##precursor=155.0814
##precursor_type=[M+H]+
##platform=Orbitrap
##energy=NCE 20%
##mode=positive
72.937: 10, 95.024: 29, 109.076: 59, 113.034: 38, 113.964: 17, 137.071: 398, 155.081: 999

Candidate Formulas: C7H10N2O2 (-0.7 ppm)
Formula: C7H10N2O2
Precursor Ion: C7H11N2O2+
Smiles: c1(C(=O)O)cc(CC)n(C)n1
